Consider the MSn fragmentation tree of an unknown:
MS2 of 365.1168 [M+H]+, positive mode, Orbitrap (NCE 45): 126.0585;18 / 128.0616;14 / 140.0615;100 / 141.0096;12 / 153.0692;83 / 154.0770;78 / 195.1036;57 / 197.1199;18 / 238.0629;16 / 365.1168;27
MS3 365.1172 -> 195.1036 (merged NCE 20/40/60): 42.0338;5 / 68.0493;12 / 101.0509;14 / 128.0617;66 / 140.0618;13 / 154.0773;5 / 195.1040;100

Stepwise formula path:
C17H19ClFN4O2+ -(C8H7ClO2)-> C9H12FN4+
Formula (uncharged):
C17H18ClFN4O2
Molecular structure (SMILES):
Cc1ncnc(N2CCN(C(=O)COc3cccc(Cl)c3)CC2)c1F
